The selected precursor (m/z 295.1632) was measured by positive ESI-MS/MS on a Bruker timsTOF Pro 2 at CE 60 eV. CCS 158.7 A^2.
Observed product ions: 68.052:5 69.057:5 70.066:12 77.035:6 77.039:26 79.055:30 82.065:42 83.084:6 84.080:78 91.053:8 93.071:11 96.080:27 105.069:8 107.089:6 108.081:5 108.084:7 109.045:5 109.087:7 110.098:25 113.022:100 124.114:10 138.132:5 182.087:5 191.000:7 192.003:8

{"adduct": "[M+H]+", "precursor_ion": "C13H22F3N2O2+", "diagnostic_ions": "70.066 = pyrrolinium (proline/pyrrolidine immonium)", "formula": "C13H21F3N2O2", "groups": "amide; tertiary amine; pyrrolidine; trifluoromethyl", "smiles": "CN1CCCC1C1CCCN1C(=O)COCC(F)(F)F"}
